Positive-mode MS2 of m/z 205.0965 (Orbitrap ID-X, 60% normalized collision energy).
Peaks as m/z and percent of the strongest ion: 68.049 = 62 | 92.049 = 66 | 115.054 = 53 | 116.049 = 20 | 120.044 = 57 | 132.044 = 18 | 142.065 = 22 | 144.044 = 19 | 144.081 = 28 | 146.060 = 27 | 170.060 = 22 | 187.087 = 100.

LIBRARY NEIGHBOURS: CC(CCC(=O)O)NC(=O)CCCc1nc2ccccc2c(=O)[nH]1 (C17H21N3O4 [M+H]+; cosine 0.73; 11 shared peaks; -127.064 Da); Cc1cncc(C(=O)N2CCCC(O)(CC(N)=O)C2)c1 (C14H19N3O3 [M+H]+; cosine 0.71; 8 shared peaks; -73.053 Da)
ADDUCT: [M+H]+
FORMULA: C11H12N2O2
PRECURSOR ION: C11H13N2O2+
NP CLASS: Alkaloids; Anthranilic acid alkaloids; Quinazoline alkaloids
SMILES: OCCCc1nc(O)c2ccccc2n1
NAME: Pegamine
